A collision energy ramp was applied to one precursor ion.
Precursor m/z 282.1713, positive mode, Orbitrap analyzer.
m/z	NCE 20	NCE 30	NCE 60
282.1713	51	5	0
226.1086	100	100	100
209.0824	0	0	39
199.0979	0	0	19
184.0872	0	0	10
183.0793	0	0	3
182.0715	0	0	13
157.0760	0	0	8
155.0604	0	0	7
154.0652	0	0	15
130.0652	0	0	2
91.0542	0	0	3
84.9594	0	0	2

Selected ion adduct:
[M+H]+
Assign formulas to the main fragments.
226.1086 C12H12N5+; 209.0824 C12H9N4+
Give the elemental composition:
C16H19N5
Structure, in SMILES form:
CC(C)(C)n1nc(-c2ccc(C)cc2)c2c(N)ncnc21
